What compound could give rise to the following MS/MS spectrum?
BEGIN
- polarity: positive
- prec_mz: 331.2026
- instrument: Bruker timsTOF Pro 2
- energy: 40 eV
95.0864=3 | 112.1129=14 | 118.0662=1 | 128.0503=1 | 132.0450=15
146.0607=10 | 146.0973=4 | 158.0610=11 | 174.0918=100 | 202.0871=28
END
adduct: [M+H]+
formula: C19H26N2O3
smiles: CC(C)(O)C1CCCN1C(=O)CCC1Cc2ccccc2NC1=O
